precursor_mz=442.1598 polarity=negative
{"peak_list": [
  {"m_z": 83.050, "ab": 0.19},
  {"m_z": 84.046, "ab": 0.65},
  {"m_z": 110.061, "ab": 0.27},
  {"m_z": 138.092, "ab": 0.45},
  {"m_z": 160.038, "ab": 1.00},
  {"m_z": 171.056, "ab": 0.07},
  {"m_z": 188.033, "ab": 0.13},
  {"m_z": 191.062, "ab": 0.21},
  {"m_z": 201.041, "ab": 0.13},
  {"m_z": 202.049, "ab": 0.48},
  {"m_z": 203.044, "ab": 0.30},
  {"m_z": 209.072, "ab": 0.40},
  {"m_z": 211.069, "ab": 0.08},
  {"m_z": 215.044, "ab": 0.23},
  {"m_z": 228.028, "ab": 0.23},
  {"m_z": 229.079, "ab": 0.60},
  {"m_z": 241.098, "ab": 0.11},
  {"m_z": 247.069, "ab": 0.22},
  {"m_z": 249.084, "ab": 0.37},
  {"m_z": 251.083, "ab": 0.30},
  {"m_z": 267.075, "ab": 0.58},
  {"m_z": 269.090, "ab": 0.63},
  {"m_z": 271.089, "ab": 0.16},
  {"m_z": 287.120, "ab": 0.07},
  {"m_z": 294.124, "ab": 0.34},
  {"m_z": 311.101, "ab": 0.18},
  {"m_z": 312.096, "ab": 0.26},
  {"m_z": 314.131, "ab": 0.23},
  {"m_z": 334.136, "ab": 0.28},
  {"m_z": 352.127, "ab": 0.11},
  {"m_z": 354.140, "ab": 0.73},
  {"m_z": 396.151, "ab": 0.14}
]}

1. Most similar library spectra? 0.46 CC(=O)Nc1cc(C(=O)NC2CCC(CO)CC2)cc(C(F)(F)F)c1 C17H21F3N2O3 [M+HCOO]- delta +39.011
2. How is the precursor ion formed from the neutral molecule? [M+HCOO]-
3. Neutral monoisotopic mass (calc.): 397.1613
4. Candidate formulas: C19H22F3N3O3 (+0.7 ppm), C11H26F3N5O5S (+2.3 ppm), C12H28ClN9S2 (+4.6 ppm); 107 CHNOPSFCl formulas within 10 ppm
5. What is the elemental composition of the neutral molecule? C19H22F3N3O3
6. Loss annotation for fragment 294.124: C3H7F3O3
7. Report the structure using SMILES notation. CC(=O)Nc1cc(C(=O)N2CCC(NC(=O)C3CC3)CC2)cc(C(F)(F)F)c1
8. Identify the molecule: N-{1-[3-acetamido-5-(trifluoromethyl)benzoyl]piperidin-4-yl}cyclopropanecarboxamide
9. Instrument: Bruker timsTOF Pro 2
10. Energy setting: 60 eV
11. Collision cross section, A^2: 203.7
